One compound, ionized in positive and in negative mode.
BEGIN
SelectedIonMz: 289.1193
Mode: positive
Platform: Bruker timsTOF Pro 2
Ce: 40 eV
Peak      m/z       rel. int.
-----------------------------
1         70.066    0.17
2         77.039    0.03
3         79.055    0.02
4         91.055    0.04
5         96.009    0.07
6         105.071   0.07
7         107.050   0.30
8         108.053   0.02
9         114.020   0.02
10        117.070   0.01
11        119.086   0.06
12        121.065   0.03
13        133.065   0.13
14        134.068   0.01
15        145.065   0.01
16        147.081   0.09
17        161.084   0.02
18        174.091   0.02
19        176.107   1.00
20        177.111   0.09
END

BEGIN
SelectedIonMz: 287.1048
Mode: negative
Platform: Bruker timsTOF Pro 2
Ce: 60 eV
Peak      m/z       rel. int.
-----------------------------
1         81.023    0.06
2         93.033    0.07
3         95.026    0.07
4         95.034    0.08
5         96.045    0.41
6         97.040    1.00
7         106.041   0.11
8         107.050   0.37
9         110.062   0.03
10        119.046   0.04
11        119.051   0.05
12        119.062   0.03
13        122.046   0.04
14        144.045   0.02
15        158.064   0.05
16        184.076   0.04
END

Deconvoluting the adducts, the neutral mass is 288.1120 from 289.1193 as [M+H]+, 288.1121 from 287.1048 as [M-H]-.
Which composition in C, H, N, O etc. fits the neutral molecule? C15H16N2O4. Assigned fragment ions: from the [M-H]- precursor, 158.064 C10H8NO-; 107.050 C7H7O-; 97.040 C4H5N2O-; 95.026 C4H3N2O-; 81.023 C4H3NO-. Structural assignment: c12ccccc1OC(C)CN(Cc1nc(C(=O)O)co1)C2. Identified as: 2-[(2-methyl-2,3,4,5-tetrahydro-1,4-benzoxazepin-4-yl)methyl]-1,3-oxazole-4-carboxylic acid.
